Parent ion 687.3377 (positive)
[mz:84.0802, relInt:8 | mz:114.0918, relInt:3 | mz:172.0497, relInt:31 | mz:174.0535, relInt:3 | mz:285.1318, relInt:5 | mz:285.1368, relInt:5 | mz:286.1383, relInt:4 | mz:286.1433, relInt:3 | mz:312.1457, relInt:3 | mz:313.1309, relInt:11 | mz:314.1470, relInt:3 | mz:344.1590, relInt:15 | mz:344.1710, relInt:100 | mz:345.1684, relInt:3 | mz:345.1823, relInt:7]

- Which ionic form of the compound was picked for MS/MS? [2M+H]+
- Uncharged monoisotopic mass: 343.1644
- Which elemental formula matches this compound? C17H21N5O3
- Assigned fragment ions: 344.1710 C17H22N5O3+, 313.1309 C16H17N4O3+, 312.1457 C16H18N5O2+, 172.0497 C9H6N3O+, 114.0918 C6H12NO+, 84.0802 C5H10N+
- Top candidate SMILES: CNC(=O)C1(COC)CCCN1C(=O)c1cnn(-c2ccncc2)c1
- Instrument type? Bruker timsTOF Pro 2
- CE: 20/40/60 eV combined
